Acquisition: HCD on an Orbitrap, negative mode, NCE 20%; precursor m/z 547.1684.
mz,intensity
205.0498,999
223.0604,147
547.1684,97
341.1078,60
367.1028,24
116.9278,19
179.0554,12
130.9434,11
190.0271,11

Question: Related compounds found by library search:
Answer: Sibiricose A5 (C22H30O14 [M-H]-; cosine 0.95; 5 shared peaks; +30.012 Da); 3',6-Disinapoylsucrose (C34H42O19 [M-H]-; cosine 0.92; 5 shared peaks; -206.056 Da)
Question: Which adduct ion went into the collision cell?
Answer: [M-H]-
Question: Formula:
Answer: C23H32O15
Question: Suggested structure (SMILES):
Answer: COc1cc(C=CC(=O)OC2C(O)C(CO)OC2(CO)OC2OC(CO)C(O)C(O)C2O)cc(OC)c1O
Question: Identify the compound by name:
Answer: Sibiricose A6
Question: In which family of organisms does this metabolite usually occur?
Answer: Polygalaceae
